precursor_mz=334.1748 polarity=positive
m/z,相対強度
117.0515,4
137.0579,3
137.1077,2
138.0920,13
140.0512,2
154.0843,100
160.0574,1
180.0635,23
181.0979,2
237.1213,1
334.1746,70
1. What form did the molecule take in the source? [M+H]+
2. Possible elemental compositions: C15H22F3N3O2 (+3.3 ppm), C18H21F2N3O (+6.8 ppm), C18H19N7 (-8.0 ppm), C20H22F3N (-8.7 ppm); 32 CHNOPSFCl formulas within 10 ppm
3. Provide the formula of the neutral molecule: C15H22F3N3O2
4. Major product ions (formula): 180.0635 C7H9F3NO+; 154.0843 C6H11F3N+; 137.0579 C6H8F3+; 117.0515 C6H7F2+
5. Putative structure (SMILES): Cc1noc(C)c1C(C)CNC(=O)N1CC(C)(CC(F)(F)F)C1
6. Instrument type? Bruker timsTOF Pro 2
7. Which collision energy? 20 eV
8. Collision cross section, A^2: 172.3
